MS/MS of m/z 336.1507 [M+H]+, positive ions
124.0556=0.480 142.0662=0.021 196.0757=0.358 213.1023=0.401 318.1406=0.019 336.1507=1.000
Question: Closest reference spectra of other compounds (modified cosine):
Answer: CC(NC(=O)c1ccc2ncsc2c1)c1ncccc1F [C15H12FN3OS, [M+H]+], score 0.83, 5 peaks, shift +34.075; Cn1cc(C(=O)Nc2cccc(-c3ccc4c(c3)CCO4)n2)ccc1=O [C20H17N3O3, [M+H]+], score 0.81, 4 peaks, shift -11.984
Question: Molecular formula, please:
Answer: C20H18FN3O
Question: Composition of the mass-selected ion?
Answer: C20H19FN3O+
Question: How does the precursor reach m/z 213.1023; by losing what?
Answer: C7H6FN
Question: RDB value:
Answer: 13
Question: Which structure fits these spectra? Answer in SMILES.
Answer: Cc1cccc(-c2cncc(C(=O)NC(C)c3ncccc3F)c2)c1
Question: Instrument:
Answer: Orbitrap ID-X
Question: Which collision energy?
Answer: NCE 20
